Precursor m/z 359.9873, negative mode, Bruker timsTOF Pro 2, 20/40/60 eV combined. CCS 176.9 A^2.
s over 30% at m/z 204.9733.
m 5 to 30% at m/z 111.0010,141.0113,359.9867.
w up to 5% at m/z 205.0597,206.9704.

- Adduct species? [M-H]-
- What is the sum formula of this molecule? C14H13Cl2NO4S
- Suggested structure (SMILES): COc1ccc(S(=O)(=O)Nc2cc(Cl)cc(C)c2O)cc1Cl
